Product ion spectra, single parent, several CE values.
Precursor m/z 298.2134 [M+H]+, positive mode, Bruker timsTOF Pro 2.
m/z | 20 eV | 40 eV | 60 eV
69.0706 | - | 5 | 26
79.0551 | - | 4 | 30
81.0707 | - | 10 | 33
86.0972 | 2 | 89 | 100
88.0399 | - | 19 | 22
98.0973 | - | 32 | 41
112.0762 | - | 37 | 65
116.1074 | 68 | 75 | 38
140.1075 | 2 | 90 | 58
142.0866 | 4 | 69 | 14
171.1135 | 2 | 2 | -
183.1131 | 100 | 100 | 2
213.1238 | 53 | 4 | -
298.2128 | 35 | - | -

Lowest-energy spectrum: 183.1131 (C9H15N2O2+) on top. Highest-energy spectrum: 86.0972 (C5H12N+) on top.
For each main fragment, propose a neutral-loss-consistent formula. 213.1238 C10H17N2O3+, 183.1131 C9H15N2O2+, 142.0866 C7H12NO2+, 140.1075 C8H14NO+, 116.1074 C6H14NO+, 112.0762 C6H10NO+, 98.0973 C6H12N+, 86.0972 C5H12N+
Give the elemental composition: C15H27N3O3
Compound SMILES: O=C(CCNC(=O)N1CCCC(CO)C1)N1CCCCC1
